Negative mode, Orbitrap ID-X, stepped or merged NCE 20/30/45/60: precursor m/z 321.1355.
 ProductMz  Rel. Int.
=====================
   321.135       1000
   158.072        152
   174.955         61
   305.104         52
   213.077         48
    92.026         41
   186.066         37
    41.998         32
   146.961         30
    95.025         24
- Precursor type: [M-H]-
- Which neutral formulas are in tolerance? C18H18N4O2 (-0.6 ppm), C12H23ClF4N2O (-2.3 ppm), C13H21F3N4S (-3.5 ppm), C12H24Cl2N6 (-3.6 ppm); 20 CHNOPSFCl formulas within 5 ppm
- Assigned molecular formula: C18H18N4O2
- Which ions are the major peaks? 305.104 C17H13N4O2-, 213.077 C11H9N4O-, 186.066 C10H8N3O-, 158.072 C9H8N3-, 41.998 CNO-
- Connectivity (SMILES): COc1cccc(C(=O)NCc2ccnc(-c3cnn(C)c3)c2)c1
